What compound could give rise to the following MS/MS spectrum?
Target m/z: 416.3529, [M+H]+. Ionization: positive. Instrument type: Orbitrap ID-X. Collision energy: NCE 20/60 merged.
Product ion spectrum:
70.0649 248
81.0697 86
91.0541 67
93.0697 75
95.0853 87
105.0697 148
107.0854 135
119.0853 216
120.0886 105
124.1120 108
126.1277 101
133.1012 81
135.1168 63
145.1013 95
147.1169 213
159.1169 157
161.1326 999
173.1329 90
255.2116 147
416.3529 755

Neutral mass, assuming [M+H]+: 416.3529 - 1.0073 = 415.3456 Da.
Within 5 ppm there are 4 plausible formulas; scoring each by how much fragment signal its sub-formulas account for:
C20H45N7S -0.2 ppm, 28%
C24H46FNO3 -1.3 ppm, 24%
C27H45NO2 +1.4 ppm, 97%
C22H46ClN5 +3.5 ppm, 20%
C27H45NO2 (+1.4 ppm, RDBE 6) gives the best fit to the product ions.
Top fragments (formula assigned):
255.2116 C19H27+, loss of C8H19NO2
161.1326 C12H17+, loss of C15H29NO2
159.1169 C12H15+, loss of C15H31NO2
147.1169 C11H15+, loss of C16H31NO2
124.1120 C8H14N+, loss of C19H32O2
119.0853 C9H11+, loss of C18H35NO2
107.0854 C8H11+, loss of C19H35NO2
105.0697 C8H9+, loss of C19H37NO2
70.0649 C4H8N+, loss of C23H38O2
Portions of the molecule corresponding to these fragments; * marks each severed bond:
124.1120 *C(C)C1(*)CCC(C)CN1
70.0649 *CC(C)CN*
Compound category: Lipids and lipid-like molecules > Steroids and steroid derivatives > Steroidal alkaloids
These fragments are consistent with Tomatidine, C27H45NO2 (CC1CCC2(NC1)OC1CC3C4CCC5CC(O)CCC5(C)C4CCC3(C)C1C2C).
